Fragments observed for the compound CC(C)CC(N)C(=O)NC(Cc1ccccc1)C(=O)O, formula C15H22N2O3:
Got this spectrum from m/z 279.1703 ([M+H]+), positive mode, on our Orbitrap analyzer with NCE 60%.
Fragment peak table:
41.0385 7.9 (C3H5+), 43.0542 10.0 (C3H7+), 44.0494 54.5 (C2H6N+), 86.0962 100.0 (C5H12N+), 103.0541 5.3 (C8H7+), 120.0807 48.0 (C8H10N+), 121.0285 4.6, 149.0233 13.4
